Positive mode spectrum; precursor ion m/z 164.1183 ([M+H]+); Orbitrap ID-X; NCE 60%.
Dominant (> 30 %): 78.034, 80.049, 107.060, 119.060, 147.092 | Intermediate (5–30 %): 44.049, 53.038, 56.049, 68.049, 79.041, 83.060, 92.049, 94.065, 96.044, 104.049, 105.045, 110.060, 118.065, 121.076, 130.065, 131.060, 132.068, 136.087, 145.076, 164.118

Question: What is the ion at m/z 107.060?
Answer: C6H7N2+
Question: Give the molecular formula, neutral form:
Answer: C9H13N3
Question: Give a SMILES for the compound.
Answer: C1CC(N)CN1c1cccnc1
Question: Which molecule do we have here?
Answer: 1-(pyridin-3-yl)pyrrolidin-3-amine
